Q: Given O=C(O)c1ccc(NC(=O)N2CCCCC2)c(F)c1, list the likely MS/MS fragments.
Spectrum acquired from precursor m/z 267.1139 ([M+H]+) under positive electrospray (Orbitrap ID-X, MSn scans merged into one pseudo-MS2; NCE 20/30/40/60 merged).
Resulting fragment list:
strong (>30%): 86.0961 [C5H12N+] 267.1137 [C13H16FN2O3+] 112.0754 [C6H10NO+] 69.0697 [C5H9+]
medium (5-30%): 41.0385 [C3H5+] 138.0348 [C7H5FNO+] 56.0131 [C2H2NO+] 63.0229
weak (<5%): 126.0346 [C6H5FNO+] 154.0296 [C7H5FNO2+] 83.0291 110.0400 [C6H5FN+] 106.0284 [C6H4NO+] 84.0806 [C5H10N+] 90.0338 [C6H4N+] 189.0658 [C10H9N2O2+]
